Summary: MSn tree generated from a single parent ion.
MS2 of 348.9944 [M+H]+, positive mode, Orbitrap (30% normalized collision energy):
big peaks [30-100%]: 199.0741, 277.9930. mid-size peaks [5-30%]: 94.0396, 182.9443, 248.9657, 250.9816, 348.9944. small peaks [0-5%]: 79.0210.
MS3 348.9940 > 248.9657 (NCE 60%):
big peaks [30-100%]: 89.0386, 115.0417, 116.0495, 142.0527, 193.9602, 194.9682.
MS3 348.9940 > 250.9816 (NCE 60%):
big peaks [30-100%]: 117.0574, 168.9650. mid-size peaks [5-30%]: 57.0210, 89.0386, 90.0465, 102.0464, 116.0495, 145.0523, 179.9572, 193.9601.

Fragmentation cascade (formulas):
C13H10BrN4O3+ -(C3H4N2O2)-> C10H6BrN2O+
C13H10BrN4O3+ -(C3H2N2O2)-> C10H8BrN2O+
Formula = C13H9BrN4O3
Smiles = O=C1CN(N=Cc2ncc(-c3ccc(Br)cc3)o2)C(=O)N1
Name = Azumolene
